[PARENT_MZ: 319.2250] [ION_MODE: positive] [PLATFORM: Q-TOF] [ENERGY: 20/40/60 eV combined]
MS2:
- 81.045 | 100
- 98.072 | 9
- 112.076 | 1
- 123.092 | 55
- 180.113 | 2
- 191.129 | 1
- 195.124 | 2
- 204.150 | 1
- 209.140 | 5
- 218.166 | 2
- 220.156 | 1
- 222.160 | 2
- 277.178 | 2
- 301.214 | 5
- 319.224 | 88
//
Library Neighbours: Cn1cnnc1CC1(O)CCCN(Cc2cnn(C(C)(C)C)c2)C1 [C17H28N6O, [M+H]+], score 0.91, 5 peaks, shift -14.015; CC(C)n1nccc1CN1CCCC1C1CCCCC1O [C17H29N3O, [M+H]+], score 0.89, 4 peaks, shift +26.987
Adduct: [M+H]+
Candidate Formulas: C18H29F3O (+2.1 ppm), C14H31N4O2P (-2.3 ppm), C16H26N6O (+2.9 ppm), C20H30O3 (-5.6 ppm), C13H30N6OS (-7.7 ppm); 14 CHNOPSFCl formulas within 10 ppm
Formula: C16H26N6O
Fragments: 123.092 C7H11N2+, 98.072 C4H8N3+, 81.045 C4H5N2+
Name: 3-[(4-methyl-4H-1,2,4-triazol-3-yl)methyl]-1-{[1-(propan-2-yl)-1H-pyrazol-5-yl]methyl}piperidin-3-ol
Smiles: CC(C)n1nccc1CN1CCCC(O)(Cc2nncn2C)C1
